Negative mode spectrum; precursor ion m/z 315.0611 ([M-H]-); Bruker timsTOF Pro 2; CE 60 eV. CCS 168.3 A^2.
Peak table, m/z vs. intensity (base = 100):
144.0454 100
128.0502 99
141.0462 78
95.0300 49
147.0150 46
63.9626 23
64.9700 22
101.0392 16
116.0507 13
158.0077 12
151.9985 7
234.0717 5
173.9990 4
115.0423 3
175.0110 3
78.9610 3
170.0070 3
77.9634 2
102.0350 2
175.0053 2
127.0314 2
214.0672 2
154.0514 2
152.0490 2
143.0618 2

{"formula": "C16H13FN2O2S", "groups": "sulfonamide; benzene ring; pyridine; aryl fluoride", "smiles": "N(Cc1ccc(F)cc1)S(=O)(=O)c1cccc2cnccc12", "name": "N-[(4-fluorophenyl)methyl]isoquinoline-5-sulfonamide"}
